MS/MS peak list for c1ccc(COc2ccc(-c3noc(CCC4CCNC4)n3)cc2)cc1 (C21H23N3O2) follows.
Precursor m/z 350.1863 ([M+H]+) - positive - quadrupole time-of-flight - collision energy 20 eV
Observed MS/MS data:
350.188 100
259.132 3
225.103 3
141.103 2
126.092 93
91.054 10
82.065 17
CCS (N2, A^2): 194.8
